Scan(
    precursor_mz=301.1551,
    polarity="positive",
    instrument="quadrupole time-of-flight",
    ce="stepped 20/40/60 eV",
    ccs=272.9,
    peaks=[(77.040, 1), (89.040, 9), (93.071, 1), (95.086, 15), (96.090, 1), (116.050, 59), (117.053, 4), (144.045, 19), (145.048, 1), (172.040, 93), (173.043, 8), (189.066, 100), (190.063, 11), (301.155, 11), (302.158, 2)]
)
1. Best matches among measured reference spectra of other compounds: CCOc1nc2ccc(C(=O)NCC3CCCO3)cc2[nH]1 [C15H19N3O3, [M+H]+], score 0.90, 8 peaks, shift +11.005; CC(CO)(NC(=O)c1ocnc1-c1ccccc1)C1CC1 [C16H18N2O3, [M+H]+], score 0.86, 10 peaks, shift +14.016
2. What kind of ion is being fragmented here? [M+H]+
3. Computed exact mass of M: 300.1474
4. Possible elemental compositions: C17H20N2O3 (+1.4 ppm), C14H24ClF3O (+3.5 ppm), C11H22F2N2O5 (-6.2 ppm), C17H20F4 (-7.6 ppm); 33 CHNOPSFCl formulas within 10 ppm
5. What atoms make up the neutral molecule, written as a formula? C17H20N2O3
6. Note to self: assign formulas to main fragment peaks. 189.066 C10H9N2O2+, 172.040 C10H6NO2+, 116.050 C8H6N+
7. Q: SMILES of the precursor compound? O=C(NC1CCC(CO)CC1)c1coc(-c2ccccc2)n1
